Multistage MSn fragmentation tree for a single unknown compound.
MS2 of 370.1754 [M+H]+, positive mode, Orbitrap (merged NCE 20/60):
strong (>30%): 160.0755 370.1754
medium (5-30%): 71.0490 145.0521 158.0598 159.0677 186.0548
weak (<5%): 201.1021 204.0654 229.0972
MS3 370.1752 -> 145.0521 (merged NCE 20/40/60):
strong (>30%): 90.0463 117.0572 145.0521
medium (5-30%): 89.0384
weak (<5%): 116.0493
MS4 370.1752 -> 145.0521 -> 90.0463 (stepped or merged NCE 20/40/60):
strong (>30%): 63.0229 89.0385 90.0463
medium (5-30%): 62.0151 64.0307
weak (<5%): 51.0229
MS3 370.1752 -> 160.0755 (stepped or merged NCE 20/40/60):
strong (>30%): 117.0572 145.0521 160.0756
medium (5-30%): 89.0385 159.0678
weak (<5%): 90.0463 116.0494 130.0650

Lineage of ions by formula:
C20H24N3O4+ -(C11H17N2O3)-> C9H7NO+ -(C2HNO)-> C7H6+
C20H24N3O4+ -(C10H14N2O3)-> C10H10NO+
Molecular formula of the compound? C20H23N3O4
Identify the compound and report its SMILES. COc1ccc2nccc(C(=O)N3CCN(C(=O)C4CCCO4)CC3)c2c1
